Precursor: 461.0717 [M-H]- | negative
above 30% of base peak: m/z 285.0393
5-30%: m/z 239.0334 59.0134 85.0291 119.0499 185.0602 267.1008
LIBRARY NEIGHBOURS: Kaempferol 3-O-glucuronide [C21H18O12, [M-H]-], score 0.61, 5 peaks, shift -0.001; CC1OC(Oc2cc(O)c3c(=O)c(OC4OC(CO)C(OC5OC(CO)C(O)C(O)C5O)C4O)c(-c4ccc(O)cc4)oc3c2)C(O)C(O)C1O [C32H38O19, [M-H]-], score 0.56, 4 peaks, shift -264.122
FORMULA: C21H18O12
FRAGMENTS: 285.0393 C15H9O6-; 239.0334 C14H7O4-; 85.0291 C4H5O2-; 59.0134 C2H3O2-
CLASS: Phenylpropanoids and polyketides > Flavonoids > Flavonoid glycosides
NP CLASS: Shikimates and Phenylpropanoids; Flavonoids; Flavones
GROUPS: carboxylic acid, phenol, alcohol, glycoside, benzene ring
SMILES: O=C(O)C1OC(Oc2cc3oc(-c4ccc(O)cc4)cc(=O)c3c(O)c2O)C(O)C(O)C1O
NAME: Scutellarin
INSTRUMENT: Orbitrap ID-X
COLLISION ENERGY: NCE 60
